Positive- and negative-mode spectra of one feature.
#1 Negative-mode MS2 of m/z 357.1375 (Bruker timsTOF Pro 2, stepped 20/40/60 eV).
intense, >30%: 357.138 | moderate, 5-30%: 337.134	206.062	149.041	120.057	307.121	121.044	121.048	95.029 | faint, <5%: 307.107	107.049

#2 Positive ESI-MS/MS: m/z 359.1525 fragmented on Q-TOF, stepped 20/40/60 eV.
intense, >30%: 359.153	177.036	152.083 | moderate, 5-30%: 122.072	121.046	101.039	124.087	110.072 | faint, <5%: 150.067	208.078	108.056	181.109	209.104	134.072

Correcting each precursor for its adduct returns 358.1448 from 357.1375 as [M-H]-; 358.1452 from 359.1525 as [M+H]+.
Formula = C18H19FN4O3
Fragments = from the [M+H]+ precursor, 177.036 C10H6FO2+; 124.087 C6H10N3+; 121.046 C8H6F+; 110.072 C5H8N3+; 101.039 C8H5+
Smiles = Cc1c(C(=O)N(C)CC2OCCC2c2ncn[nH]2)oc2c(F)cccc12
